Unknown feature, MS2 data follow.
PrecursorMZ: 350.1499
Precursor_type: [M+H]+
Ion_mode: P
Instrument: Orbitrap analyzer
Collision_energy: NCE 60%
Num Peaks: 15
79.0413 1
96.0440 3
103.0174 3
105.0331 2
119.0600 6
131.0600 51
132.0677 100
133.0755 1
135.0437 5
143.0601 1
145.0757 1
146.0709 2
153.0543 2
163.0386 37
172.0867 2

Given [M+H]+, one obtains M = 350.1499 - 1.0073 = 349.1426 Da.
Within 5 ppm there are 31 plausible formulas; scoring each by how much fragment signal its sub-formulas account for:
C20H19N3O3 -0.1 ppm, 100%
C13H19N9OS -2.0 ppm, 100%
C17H20FN3O4 -3.3 ppm, 100%
Parsimony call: C20H19N3O3 (-0.1 ppm, RDBE 13) beats C13H19N9OS, which covers the fragments equally but needs more heteroatom kinds.
With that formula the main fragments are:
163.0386 C9H7O3+, loss of C11H13N3
135.0437 C8H7O2+, loss of C12H13N3O
132.0677 C8H8N2+, loss of C12H12NO3
131.0600 C8H7N2+, loss of C12H13NO3
119.0600 C7H7N2+, loss of C13H13NO3
Here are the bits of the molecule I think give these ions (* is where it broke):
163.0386 *C(=O)c1ccc(C(=O)OC)cc1
135.0437 *c1ccc(C(=O)OC)cc1
132.0677 *Cc1cnc2ccccn12
131.0600 *Cc1cnc2ccccn12
The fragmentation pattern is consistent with COC(=O)c1ccc(C(=O)N(Cc2cnc3ccccn23)C2CC2)cc1, formula C20H19N3O3.
